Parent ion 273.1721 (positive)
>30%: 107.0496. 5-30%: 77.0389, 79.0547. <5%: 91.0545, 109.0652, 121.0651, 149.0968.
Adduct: [M+H]+
Neutral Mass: 272.1637
Formula: C15H20N4O
Precursor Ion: C15H21N4O+
Smiles: c1cccc(OC(C)C)c1CN1CC(n2ccnn2)C1
Instrument: Bruker timsTOF Pro 2
Collision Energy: 40 eV
Ccs: 164.4
